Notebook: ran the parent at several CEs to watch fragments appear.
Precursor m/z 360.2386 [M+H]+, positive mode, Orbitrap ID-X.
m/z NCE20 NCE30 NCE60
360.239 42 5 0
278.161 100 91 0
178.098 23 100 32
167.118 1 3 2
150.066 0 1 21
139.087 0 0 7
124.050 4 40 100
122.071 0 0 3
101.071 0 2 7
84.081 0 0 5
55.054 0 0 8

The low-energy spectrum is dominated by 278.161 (C13H20N5O2+), the high-energy spectrum by 124.050 (C5H6N3O+).
1. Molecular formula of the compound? C19H29N5O2
2. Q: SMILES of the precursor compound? C1CCCC(Oc2cncc(N3CCC(N4CCCNC4=O)CC3)n2)C1
